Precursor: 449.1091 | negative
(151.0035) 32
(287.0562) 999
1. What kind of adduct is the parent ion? [M-H]-
2. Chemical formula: C21H22O11
3. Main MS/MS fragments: 287.0562 C15H11O6-, 151.0035 C7H3O4-
4. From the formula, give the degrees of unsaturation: 11
5. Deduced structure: O=C1CC(c2ccc(O)c(O)c2)Oc2cc(OC3OC(CO)C(O)C(O)C3O)cc(O)c21
6. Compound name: Eriodictyol-7-O-glucoside
7. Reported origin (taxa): Viscum coloratum, Viscum articulatum, among others
8. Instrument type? Orbitrap ID-X
9. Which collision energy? NCE 20%
